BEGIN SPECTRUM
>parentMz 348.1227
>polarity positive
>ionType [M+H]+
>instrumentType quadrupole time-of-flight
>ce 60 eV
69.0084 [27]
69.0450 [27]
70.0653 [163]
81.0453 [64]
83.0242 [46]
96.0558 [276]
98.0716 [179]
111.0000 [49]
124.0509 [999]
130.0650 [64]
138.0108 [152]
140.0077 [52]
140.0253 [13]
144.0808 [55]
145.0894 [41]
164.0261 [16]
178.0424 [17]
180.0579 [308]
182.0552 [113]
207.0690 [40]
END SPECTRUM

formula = C16H18ClN5O2
groups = lactam, urea, benzene ring, pyrazole, aryl chloride
smiles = n1(C)ccc(NC(=O)NC2CCCN(c3ccccc3Cl)C2=O)n1
